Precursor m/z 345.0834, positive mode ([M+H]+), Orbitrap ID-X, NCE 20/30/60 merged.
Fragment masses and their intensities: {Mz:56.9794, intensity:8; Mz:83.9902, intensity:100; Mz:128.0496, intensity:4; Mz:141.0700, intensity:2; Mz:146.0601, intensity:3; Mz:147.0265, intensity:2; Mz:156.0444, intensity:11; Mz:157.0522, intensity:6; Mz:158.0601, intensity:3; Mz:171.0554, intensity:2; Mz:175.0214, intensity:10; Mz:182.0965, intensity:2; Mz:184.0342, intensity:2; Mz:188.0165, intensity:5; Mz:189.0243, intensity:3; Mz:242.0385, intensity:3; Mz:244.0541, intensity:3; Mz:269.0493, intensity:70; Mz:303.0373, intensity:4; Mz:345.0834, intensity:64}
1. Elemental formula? C16H16N4OS2
2. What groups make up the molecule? thioether, benzene ring, furan
3. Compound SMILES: Cc1c(-c2nn3c(CSC(C)C)nnc3s2)oc2ccccc12
